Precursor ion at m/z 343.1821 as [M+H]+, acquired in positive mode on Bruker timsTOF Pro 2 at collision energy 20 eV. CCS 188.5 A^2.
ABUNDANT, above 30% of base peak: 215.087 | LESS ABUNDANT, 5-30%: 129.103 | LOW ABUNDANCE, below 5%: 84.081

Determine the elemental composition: C20H23FN2O2
Give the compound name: 3-{[1-(3-fluoro-4-phenoxyphenyl)ethyl]amino}-1-methylpiperidin-2-one
Translate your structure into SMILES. CC(NC1CCCN(C)C1=O)c1ccc(Oc2ccccc2)c(F)c1
